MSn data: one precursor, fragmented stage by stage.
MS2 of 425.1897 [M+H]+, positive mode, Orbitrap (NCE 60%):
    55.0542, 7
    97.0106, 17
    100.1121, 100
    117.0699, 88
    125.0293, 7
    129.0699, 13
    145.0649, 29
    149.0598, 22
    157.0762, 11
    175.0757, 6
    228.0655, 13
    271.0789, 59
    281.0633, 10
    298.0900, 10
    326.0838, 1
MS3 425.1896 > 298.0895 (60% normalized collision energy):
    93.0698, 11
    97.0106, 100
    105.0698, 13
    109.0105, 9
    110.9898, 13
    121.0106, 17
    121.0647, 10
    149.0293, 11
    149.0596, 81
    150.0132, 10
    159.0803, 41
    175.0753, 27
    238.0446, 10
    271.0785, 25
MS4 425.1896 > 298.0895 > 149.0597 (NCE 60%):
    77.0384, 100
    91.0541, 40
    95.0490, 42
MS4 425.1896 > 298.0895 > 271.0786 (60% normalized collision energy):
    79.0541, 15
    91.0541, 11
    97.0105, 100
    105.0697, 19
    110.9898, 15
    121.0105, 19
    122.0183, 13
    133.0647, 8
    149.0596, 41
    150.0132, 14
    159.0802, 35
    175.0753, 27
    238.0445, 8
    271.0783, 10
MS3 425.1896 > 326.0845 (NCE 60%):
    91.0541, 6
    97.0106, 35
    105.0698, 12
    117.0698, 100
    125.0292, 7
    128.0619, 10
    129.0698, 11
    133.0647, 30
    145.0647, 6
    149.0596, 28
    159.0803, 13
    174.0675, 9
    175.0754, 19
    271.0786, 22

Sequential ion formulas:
C24H29N2O3S+ -(C7H13NO)-> C17H16NO2S+ -(CHN)-> C16H15O2S+
C24H29N2O3S+ -(C6H13N)-> C18H16NO3S+
- Elemental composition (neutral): C24H28N2O3S
- Connectivity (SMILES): Cc1cc(C)c2c(=O)cc(C(=O)NCC(c3cccs3)N3CCCCCC3)oc2c1
